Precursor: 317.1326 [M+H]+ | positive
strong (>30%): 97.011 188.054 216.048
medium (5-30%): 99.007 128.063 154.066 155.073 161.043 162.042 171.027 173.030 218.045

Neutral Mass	316.1245
Formula	C17H20N2O2S
Fragments	216.048 C12H10NOS+; 188.054 C11H10NS+; 171.027 C11H7S+; 155.073 C11H9N+; 154.066 C11H8N+; 97.011 C5H5S+
Groups	amide, alcohol, aniline nitrogen, benzene ring, piperidine, thiophene
Smiles	O=C(c1cccc(NCc2ccsc2)c1)N1CCCC(O)C1
Instrument	Bruker timsTOF Pro 2
Collision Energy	40 eV
Ccs	172.0
